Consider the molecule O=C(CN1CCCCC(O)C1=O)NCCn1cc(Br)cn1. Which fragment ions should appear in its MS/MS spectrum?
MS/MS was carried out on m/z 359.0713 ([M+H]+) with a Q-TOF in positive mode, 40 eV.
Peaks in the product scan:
**> 30 %** 114.092 [C6H12NO+], 142.087 [C7H12NO2+]
**5–30 %** 85.065 [C5H9O+], 170.081 [C8H12NO3+]
**≤ 5 %** 70.066 [C4H8N+]
